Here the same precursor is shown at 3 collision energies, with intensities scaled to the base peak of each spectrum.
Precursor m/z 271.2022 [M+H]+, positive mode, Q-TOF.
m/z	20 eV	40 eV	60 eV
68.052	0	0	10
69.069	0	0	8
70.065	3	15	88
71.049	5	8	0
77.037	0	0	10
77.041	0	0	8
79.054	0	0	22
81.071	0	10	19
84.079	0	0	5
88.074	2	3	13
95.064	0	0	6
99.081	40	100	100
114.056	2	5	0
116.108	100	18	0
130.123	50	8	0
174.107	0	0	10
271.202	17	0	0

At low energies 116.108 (C6H14NO+) dominates the spectrum; 99.081 (C6H11O+) does so at high energies.
FORMULA	C14H26N2O3
SMILES	CC(C)OC1CC(NC(=O)NC2(C)CCCOC2)C1
